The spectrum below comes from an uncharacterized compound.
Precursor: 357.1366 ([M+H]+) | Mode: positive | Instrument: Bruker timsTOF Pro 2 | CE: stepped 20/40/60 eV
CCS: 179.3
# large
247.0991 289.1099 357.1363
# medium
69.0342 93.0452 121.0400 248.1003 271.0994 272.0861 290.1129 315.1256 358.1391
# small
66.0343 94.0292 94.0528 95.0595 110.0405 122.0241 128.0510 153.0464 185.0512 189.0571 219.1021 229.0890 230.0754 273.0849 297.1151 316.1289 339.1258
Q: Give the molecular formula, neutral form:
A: C18H17FN4O3
Q: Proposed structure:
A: CC(=O)Nc1cc(NC(=O)c2ccnc(NC(=O)C3CC3)c2)ccc1F
